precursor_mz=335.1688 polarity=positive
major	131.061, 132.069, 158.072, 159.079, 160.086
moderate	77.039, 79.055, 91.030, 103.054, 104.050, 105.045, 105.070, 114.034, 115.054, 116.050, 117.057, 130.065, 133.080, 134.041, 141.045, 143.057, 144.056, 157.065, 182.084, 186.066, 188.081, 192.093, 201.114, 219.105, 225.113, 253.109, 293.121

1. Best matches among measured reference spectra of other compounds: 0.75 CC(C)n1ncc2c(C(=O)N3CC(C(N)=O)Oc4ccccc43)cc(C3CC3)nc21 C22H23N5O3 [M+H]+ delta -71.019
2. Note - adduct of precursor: [M+H]+
3. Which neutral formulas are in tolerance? C17H20F2N4O (+3.0 ppm), C20H19FN4 (+6.4 ppm), C14H26F4O2S (+7.7 ppm), C8H24ClFN8O3 (-8.6 ppm), C16H28ClFN2S (-9.1 ppm); 36 CHNOPSFCl formulas within 10 ppm
4. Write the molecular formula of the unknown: C17H20F2N4O
5. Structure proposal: CC(C)n1ncc2c(C(=O)N3CC(F)C(F)C3)cc(C3CC3)nc21
6. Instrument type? Bruker timsTOF Pro 2
7. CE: 60 eV
8. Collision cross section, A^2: 184.1
